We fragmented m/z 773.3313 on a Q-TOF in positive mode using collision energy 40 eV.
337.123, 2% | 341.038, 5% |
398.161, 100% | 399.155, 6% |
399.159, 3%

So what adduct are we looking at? [2M+Na]+. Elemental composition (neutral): C18H22FN5O3. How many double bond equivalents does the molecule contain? 10.
